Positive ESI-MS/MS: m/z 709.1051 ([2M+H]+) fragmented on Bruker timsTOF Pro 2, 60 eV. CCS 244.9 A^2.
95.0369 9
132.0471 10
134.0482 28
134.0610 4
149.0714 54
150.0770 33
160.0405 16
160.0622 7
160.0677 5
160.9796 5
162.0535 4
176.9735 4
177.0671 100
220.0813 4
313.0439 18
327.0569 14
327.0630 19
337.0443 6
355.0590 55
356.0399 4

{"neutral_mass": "354.0486", "formula": "C15H12F2N2O4S", "fragments": "149.0714 C8H9N2O+", "name": "2,4-difluoro-N-(2-methyl-3-oxo-3,4-dihydro-2H-1,4-benzoxazin-6-yl)benzene-1-sulfonamide", "smiles": "CC1Oc2ccc(NS(=O)(=O)c3ccc(F)cc3F)cc2NC1=O"}
